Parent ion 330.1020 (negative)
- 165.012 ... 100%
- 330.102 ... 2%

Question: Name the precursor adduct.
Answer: [M-H]-
Question: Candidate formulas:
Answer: C15H17N5O2S (-3.1 ppm), C15H23ClNO3P (-3.4 ppm), C13H11F2N9 (-3.8 ppm); 26 CHNOPSFCl formulas within 5 ppm
Question: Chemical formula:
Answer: C15H17N5O2S
Question: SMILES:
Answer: O=C(NCCn1c(C)nc2sccc2c1=O)c1ccnn1CC
Question: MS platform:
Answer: Orbitrap ID-X
Question: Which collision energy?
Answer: 20% (normalized)
